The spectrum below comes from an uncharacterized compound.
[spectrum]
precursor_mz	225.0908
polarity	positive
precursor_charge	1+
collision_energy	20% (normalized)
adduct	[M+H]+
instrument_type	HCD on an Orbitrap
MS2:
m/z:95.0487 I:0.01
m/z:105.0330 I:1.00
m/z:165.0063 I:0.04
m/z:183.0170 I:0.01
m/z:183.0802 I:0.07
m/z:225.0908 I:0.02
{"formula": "C15H12O2", "smiles": "c1ccc(C(=O)C=Cc2ccccc2O)cc1", "name": "2-Hydroxychalcone"}
